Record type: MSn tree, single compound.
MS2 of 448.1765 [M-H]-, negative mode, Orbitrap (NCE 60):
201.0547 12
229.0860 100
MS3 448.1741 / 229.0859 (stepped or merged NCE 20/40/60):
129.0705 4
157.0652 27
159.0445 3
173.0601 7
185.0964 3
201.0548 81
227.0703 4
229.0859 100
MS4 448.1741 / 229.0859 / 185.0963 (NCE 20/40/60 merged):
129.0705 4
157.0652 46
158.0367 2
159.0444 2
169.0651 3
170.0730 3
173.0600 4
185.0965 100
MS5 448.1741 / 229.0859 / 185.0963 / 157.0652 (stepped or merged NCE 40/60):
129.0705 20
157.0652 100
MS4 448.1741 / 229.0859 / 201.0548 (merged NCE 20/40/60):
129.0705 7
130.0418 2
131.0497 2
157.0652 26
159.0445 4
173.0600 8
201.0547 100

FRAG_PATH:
C26H26NO6-, minus C12H13NO3 gives C14H13O3-, minus CO2 gives C13H13O-, minus C2H4 gives C11H9O-
C26H26NO6-, minus C12H13NO3 gives C14H13O3-, minus C2H4 gives C12H9O3-
Q: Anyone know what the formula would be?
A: C26H27NO6
Q: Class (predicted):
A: Organic acids and derivatives > Carboxylic acids and derivatives > Amino acids, peptides, and analogues
Q: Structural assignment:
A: Cc1c(OC(C)C(=O)NC(Cc2ccccc2)C(=O)O)ccc2c3c(c(=O)oc12)CCCC3
